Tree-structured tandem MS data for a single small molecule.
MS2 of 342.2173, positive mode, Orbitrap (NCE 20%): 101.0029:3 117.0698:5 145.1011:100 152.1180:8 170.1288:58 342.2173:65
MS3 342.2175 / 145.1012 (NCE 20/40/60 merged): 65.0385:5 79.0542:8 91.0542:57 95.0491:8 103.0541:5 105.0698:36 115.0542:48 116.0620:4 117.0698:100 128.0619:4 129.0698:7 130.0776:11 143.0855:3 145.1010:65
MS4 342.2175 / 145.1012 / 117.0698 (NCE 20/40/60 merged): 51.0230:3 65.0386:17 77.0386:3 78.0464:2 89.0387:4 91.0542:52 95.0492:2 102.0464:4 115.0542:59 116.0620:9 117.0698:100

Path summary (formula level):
C20H28N3O2+, minus C9H15N3O2 gives C11H13+, minus C2H4 gives C9H9+
What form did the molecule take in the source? [M+H]+. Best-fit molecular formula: C20H27N3O2. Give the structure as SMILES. Cc1ccccc1C1(C(=O)N2CCCC(N3CCNC3=O)C2)CCC1.
